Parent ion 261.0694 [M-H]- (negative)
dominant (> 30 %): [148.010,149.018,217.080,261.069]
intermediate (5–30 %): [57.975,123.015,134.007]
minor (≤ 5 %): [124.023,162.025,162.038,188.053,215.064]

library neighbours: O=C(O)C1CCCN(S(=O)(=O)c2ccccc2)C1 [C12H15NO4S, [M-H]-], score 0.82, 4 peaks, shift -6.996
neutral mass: 262.0776
candidate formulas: C6H17ClFN4O2P (+1.9 ppm), C13H14N2O2S (-3.5 ppm), C5H16ClFN6OS (-4.6 ppm); 16 CHNOPSFCl formulas within 5 ppm
formula: C13H14N2O2S
fragments: 217.080 C12H13N2S-; 149.018 C7H5N2S-; 148.010 C7H4N2S-; 134.007 C7H4NS-
groups: carboxylic acid, benzene ring, piperidine, thiazole
smiles: N1(c2nc3ccccc3s2)CCC(C(=O)O)CC1
instrument: Orbitrap ID-X, MSn scans merged into one pseudo-MS2
collision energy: stepped or merged NCE 20/30/40/60
